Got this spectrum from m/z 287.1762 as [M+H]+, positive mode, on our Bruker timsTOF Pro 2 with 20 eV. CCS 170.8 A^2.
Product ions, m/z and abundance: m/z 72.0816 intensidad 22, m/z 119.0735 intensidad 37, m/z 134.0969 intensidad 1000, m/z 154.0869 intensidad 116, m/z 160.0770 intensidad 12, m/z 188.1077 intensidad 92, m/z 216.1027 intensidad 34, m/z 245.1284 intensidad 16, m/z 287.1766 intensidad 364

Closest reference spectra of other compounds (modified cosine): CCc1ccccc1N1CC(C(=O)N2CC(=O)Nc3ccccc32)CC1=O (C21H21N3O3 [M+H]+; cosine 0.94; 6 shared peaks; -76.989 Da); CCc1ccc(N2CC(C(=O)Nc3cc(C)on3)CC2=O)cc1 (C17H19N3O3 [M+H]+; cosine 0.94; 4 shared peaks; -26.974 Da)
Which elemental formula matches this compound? C17H22N2O2
Interpreted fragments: 216.1027 C13H14NO2+, 188.1077 C12H14NO+, 154.0869 C8H12NO2+, 134.0969 C9H12N+, 119.0735 C8H9N+
Functional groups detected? amide; lactam; benzene ring
Molecular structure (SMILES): CCc1ccccc1N1CC(C(=O)NC2CC2C)CC1=O
